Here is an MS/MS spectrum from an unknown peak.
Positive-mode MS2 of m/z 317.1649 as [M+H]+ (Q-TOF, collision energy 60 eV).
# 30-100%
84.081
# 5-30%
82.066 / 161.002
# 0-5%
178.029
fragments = 161.002 C4H5N2O3S+, 84.081 C5H10N+, 82.066 C5H8N+
formula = C13H24N4O3S
groups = tertiary amine, aniline nitrogen, sulfonamide, piperidine
smiles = Cc1onc(N)c1S(=O)(=O)NC1CCN(C(C)(C)C)CC1
